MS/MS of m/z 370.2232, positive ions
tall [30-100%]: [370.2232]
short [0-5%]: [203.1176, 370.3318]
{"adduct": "[M+H]+", "formula": "C20H27N5O2", "smiles": "CC1CCN(c2ccc(C(=O)Nc3cnn(CC4CCCO4)c3)cn2)CC1", "instrument": "Orbitrap ID-X", "collision_energy": "20% (normalized)"}
